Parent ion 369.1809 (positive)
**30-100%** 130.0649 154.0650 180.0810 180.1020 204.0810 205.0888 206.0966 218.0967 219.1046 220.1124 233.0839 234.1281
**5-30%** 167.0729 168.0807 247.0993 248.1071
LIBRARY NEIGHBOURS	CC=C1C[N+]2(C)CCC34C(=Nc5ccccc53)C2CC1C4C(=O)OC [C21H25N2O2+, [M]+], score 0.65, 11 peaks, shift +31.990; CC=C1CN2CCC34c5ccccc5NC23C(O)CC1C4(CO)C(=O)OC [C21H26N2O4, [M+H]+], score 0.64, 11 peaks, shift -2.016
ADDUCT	[M+H]+
FORMULA	C21H24N2O4
FRAGMENTS	220.1124 C16H14N+; 219.1046 C16H13N+; 205.0888 C15H11N+; 180.1020 C10H14NO2+; 130.0649 C9H8N+
CLASS	Alkaloids and derivatives / Vobasan alkaloids
SMILES	CC=C1C[N+](C)([O-])C2Cc3c([nH]c4ccccc34)C(=O)CC1C2C(=O)OC
INSTRUMENT	Orbitrap ID-X
COLLISION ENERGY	NCE 60
